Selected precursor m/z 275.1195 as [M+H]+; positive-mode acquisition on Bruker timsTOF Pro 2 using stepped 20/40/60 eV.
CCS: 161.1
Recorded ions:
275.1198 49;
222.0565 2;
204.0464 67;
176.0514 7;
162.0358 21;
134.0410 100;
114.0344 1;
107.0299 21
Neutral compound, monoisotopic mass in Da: 274.1118. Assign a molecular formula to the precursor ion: C15H16FN2O2+. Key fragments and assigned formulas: 204.0464 C11H7FNO2+; 176.0514 C10H7FNO+; 162.0358 C9H5FNO+; 134.0410 C8H5FN+. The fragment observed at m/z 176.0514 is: C10H7FNO+. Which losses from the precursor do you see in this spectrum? C4H9N (pyrrolidine) to 204.0464. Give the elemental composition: C15H15FN2O2. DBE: 9. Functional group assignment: amide; benzene ring; pyrrolidine; aryl fluoride. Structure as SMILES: Cc1oc(-c2ccccc2F)nc1C(=O)N1CCCC1.
